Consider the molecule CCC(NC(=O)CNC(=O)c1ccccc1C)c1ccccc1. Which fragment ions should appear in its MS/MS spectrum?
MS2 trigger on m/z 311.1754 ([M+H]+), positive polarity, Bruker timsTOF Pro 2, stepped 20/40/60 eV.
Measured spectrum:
S (30-100%): [91.0546, 119.0497]
M (5-30%): [119.0865, 176.0727]
